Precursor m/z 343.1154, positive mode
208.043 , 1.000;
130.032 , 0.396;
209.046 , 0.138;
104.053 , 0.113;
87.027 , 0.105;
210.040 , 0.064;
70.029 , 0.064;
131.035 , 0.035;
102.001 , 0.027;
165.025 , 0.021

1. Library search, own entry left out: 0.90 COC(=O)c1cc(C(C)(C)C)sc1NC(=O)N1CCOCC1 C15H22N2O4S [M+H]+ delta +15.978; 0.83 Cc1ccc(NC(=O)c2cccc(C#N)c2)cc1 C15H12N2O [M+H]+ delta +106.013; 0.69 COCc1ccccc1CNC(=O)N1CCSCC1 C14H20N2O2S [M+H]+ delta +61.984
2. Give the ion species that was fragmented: [M+H]+
3. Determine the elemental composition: C15H22N2O3S2
4. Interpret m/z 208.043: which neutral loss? C5H13NOS
5. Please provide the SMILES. COC(=O)c1cc(C(C)(C)C)sc1NC(=O)N1CCSCC1
6. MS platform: Bruker timsTOF Pro 2
7. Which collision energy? 40 eV
8. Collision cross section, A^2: 184.8
